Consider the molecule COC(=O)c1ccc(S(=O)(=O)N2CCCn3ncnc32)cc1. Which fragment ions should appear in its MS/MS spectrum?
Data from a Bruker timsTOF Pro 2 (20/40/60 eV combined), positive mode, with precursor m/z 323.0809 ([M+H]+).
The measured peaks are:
major, over 30%	323.0816,124.0744,123.0670
moderate, 5 to 30%	109.0513,97.0635,96.0558,82.0400,70.0401
minor, up to 5%	84.0554
Collision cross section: 171.0
